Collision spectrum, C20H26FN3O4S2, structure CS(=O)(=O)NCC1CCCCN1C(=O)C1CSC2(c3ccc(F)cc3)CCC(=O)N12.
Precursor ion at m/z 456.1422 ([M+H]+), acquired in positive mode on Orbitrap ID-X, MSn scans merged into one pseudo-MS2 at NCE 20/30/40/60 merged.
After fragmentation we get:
46.995, 4% [CH3S+]
58.995, 30% [C2H3S+]
98.096, 8% [C6H12N+]
115.054, 10% [C9H7+]
122.040, 5% [C7H5FN+]
133.045, 6% [C9H6F+]
135.060, 4% [C9H8F+]
142.065, 4% [C10H8N+]
145.065, 7% [C10H9O+]
146.053, 6% [C10H7F+]
147.060, 10% [C10H8F+]
161.063, 8% [C7H13O2S+]
162.071, 25% [C10H9FN+]
174.071, 100% [C11H9FN+]
178.066, 11% [C10H9FNO+]
193.100, 24% [C7H17N2O2S+]
208.059, 27% [C11H11FNS+]
236.054, 96% [C12H11FNOS+]
264.049, 11% [C13H11FNO2S+]
279.083, 5% [C10H19N2O3S2+]
